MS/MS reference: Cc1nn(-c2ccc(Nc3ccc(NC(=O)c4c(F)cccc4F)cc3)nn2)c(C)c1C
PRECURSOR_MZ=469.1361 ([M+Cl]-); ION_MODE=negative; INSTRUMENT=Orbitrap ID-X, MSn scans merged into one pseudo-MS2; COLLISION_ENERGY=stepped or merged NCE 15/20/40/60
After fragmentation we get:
93.0140 → 374
109.0766 → 351
113.0203 → 688
157.0401 → 32
174.1030 → 84
182.0351 → 45
209.0459 → 52
303.0670 → 37
319.1296 → 999
433.1568 → 256
